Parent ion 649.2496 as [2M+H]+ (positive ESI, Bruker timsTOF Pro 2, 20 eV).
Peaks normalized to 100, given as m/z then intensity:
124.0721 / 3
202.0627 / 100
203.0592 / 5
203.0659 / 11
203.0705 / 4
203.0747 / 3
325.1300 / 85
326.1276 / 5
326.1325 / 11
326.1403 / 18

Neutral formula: C17H16N4O3
Groups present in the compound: amide; methoxy; benzene ring; pyrazole
Deduced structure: COc1cccc(NC(=O)CNC(=O)c2ccc3[nH]ncc3c2)c1
